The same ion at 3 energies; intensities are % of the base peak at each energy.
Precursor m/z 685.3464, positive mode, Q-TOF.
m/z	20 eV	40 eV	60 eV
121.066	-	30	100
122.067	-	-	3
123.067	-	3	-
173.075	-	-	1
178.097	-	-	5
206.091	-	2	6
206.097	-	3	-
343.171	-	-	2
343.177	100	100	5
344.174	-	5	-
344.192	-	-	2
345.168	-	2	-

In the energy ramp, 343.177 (C18H23N4O3+) starts as the base peak and 121.066 (C8H9O+) ends as it.
{"adduct": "[2M+H]+", "formula": "C18H22N4O3", "smiles": "COc1ccc(CNC(=O)C2CCN(c3cc(O)ncn3)CC2)cc1"}
